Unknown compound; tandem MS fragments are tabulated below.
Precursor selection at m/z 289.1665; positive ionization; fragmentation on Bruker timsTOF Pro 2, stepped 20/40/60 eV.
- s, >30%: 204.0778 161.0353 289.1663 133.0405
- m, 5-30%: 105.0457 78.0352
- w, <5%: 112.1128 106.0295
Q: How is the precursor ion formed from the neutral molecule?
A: [M+H]+
Q: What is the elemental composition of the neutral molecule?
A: C15H20N4O2
Q: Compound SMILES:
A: Nc1nc2cc(C(=O)NCCN3CCCCC3)ccc2o1
